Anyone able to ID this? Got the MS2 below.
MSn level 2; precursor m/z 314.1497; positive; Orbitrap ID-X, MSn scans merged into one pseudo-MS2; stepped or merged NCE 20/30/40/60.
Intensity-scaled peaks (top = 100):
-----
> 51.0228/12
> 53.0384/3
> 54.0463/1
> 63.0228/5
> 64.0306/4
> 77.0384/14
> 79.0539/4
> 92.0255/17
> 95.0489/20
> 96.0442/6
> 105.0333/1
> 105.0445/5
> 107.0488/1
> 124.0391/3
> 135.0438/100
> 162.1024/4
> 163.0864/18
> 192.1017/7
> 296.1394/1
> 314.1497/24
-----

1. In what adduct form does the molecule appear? [M+H]+
2. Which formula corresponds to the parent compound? C17H19N3O3
3. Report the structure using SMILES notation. COc1ccccc1C(=O)NCCCNC(=O)c1ccccn1
4. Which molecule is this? N-[3-(o-anisoylamino)propyl]picolinamide
